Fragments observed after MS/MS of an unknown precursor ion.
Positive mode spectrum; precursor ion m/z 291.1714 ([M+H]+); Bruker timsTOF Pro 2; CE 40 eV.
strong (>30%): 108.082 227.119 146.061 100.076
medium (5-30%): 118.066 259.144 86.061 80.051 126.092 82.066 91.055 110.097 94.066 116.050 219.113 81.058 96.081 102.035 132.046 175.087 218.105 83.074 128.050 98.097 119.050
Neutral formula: C16H22N2O3
Output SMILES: c1ccc(OCCN2CC(OC)CC2COC)cc1C#N
